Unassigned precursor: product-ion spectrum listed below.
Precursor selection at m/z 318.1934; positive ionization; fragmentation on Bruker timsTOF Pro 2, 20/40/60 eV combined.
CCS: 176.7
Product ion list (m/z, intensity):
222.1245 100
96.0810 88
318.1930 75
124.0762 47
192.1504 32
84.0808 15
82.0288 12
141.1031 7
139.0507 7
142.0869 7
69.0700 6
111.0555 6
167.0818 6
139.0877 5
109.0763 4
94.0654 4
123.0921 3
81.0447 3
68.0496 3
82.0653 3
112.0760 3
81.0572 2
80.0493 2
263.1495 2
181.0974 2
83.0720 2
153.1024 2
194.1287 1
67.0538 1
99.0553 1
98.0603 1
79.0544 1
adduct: [M+H]+
formula: C16H23N5O2
smiles: Cc1cc(NC(=O)CN2CCCC2Cn2nc(C)cc2C)on1
